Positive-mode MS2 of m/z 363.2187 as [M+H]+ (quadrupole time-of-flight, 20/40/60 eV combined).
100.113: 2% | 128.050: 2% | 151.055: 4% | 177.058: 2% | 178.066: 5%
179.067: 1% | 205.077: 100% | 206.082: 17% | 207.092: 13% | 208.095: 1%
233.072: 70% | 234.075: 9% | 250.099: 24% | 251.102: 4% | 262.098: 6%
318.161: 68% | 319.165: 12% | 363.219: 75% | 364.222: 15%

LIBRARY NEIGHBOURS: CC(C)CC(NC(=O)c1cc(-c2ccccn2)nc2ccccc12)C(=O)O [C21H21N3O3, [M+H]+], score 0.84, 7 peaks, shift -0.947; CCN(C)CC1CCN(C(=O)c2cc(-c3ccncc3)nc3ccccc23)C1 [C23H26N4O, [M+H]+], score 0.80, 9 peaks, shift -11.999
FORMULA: C22H26N4O
PRECURSOR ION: C22H27N4O+
NEUTRAL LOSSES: C2H7N (dimethylamine or ethylamine) to 318.161
SMILES: CC(C)C(CNC(=O)c1cc(-c2ccncc2)nc2ccccc12)N(C)C
